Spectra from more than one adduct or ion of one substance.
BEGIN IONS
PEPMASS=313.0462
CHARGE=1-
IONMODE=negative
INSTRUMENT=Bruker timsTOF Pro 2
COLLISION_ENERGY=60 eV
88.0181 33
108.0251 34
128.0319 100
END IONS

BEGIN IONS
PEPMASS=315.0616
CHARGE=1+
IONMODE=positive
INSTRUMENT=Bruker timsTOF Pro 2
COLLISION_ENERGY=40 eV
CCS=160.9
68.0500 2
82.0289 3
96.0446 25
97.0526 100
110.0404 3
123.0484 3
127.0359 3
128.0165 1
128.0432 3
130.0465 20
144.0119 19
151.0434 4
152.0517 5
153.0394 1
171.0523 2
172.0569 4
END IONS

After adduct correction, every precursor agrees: 314.0535 from 313.0462 as [M-H]-, 314.0543 from 315.0616 as [M+H]+.
1. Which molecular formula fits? C13H12F2N2O3S
2. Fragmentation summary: from the [M+H]+ precursor, 172.0569 C8H8F2NO+, 144.0119 C5H6NO2S+, 130.0465 C6H6F2N+, 97.0526 C5H7NO+, 96.0446 C5H6NO+
3. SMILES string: Cc1cc(CS(=O)CC(=O)Nc2ccc(F)cc2F)on1
4. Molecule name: N-(2,4-difluorophenyl)-2-[(3-methyl-1,2-oxazol-5-yl)methanesulfinyl]acetamide
